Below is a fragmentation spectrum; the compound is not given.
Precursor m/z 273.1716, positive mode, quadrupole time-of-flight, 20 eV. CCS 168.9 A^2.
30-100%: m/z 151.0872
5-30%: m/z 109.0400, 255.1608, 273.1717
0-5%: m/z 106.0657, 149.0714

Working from [M+H]+: M = 273.1716 - 1.0073 = 272.1643 Da.
Against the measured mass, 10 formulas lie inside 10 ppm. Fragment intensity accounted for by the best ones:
C12H21FN4O2 -1.9 ppm, 94%
C15H20N4O +2.2 ppm, 100%
C13H25N2O2P -3.8 ppm, 94%
Consensus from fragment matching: C15H20N4O (+2.2 ppm error, RDBE 8).
Fragment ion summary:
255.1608 C15H19N4+, loss of water (H2O)
151.0872 C8H11N2O+, loss of C7H10N2
109.0400 C5H5N2O+, loss of C10H16N2
Proposed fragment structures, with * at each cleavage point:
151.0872 *C(=O)c1cnn(C(C)C)c1C
109.0400 *C(=O)c1cnn(*)c1C
What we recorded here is 5-methyl-N-[(3-methylpyridin-2-yl)methyl]-1-(propan-2-yl)-1H-pyrazole-4-carboxamide, with formula C15H20N4O and SMILES Cc1cccnc1CNC(=O)c1cnn(C(C)C)c1C.
Positional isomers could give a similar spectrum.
